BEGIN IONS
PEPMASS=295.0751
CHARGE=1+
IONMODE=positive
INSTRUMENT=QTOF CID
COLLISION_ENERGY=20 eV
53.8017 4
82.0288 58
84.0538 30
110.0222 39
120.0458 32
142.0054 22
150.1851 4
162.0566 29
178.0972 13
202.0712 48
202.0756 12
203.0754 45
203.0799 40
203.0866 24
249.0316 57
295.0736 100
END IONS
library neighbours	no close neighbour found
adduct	[M+H]+
candidate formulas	C13H14N2O4S (+1.3 ppm), C14H15O5P (+7.2 ppm), C7H14ClF3N4O3 (-9.6 ppm); 57 CHNOPSFCl formulas within 10 ppm
formula	C13H14N2O4S
smiles	CCS(=O)(=O)c1ccc(NC(=O)c2cc(C)no2)cc1
